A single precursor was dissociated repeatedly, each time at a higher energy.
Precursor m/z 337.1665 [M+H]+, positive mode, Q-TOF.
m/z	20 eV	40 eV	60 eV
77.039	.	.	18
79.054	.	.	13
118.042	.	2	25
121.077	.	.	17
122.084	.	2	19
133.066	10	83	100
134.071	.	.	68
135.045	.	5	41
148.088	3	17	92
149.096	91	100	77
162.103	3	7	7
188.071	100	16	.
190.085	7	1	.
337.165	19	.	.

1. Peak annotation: 188.071 C11H10NO2+, 148.088 C8H10N3+, 134.071 C7H8N3+, 122.084 C7H10N2+, 121.077 C7H9N2+, 118.042 C6H4N3+, 79.054 C6H7+, 77.039 C6H5+
2. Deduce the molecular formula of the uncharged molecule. C19H20N4O2
3. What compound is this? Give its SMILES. COc1ccc(-c2cnc(CN3CCc4cnc(C)nc4C3)o2)cc1
